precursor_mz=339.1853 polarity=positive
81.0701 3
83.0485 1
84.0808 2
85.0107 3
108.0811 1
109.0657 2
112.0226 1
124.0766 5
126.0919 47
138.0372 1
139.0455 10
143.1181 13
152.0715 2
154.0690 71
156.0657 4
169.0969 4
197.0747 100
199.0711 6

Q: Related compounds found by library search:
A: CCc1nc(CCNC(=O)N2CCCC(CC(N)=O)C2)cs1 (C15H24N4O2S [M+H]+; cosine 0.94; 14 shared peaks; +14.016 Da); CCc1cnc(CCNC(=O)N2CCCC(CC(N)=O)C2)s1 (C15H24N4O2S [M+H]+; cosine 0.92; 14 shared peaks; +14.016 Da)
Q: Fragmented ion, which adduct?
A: [M+H]+
Q: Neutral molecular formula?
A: C16H26N4O2S
Q: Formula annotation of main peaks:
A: 197.0747 C9H13N2OS+; 154.0690 C8H12NS+; 126.0919 C7H12NO+
Q: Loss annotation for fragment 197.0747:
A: C7H14N2O
Q: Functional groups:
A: amide, urea, piperidine, thiazole
Q: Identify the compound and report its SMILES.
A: CC(C)c1nc(CCNC(=O)N2CCCC(CC(N)=O)C2)cs1
Q: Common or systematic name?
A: 3-(carbamoylmethyl)-N-{2-[2-(propan-2-yl)-1,3-thiazol-4-yl]ethyl}piperidine-1-carboxamide
Q: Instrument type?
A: Bruker timsTOF Pro 2
Q: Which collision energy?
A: 40 eV
Q: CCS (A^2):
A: 180.5
